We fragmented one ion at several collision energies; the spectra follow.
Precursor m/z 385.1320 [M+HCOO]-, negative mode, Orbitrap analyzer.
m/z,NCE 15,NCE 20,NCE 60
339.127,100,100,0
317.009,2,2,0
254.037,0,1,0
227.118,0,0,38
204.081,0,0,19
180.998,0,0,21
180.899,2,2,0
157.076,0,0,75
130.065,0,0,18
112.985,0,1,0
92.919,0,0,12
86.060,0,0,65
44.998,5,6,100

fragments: 339.127 C20H20ClN2O-, 227.118 C14H15N2O-, 86.060 C4H8NO-
formula: C20H21ClN2O
smiles: CC(C)C(=O)NCC(c1ccccc1Cl)c1c[nH]c2ccccc12
